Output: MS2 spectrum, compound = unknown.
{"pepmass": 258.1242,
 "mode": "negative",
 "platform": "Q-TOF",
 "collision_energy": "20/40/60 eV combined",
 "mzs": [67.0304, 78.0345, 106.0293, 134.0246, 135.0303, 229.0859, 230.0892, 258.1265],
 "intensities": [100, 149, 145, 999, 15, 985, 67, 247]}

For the [M-H]- case the neutral comes to 258.1242 + 1.0073 = 259.1315 Da.
13 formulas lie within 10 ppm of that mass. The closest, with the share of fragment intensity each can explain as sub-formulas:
C9H18ClN7 +1.0 ppm, 97%
C14H17N3O2 -2.3 ppm, 97%
C7H14FN9O +3.6 ppm, 97%
C7H17N9S -5.0 ppm, 97%
Peak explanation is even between C14H17N3O2 and C9H18ClN7. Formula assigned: C14H17N3O2 (-2.3 ppm, RDBE 8).
Key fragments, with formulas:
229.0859 C12H11N3O2-, loss of C2H5
134.0246 C7H4NO2-, loss of C7H12N2
106.0293 C6H4NO-, loss of C8H12N2O
78.0345 C5H4N-, loss of C9H12N2O2
67.0304 C3H3N2-, loss of C11H13NO2
Fragmentation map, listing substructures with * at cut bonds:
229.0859 *Oc1ccc(NC(=O)CCn2cccn2)cc1
134.0246 *Oc1ccc(NC(*)=O)cc1
106.0293 *Nc1ccc(O*)cc1
67.0304 *n1cccn1
Answer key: N-(4-ethoxyphenyl)-3-(1H-pyrazol-1-yl)propanamide (C14H17N3O2); SMILES CCOc1ccc(NC(=O)CCn2cccn2)cc1
